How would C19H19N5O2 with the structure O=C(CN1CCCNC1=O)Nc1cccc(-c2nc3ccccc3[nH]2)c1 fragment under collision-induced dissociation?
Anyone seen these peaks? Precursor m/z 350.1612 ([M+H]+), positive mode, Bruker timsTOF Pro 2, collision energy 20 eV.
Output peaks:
- ++, 5-30%: 113.0718 [C5H9N2O+]
- +++, above 30% of base peak: 141.0669 [C6H9N2O2+], 210.1037 [C13H12N3+], 350.1614 [C19H20N5O2+]
Collision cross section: 181.5
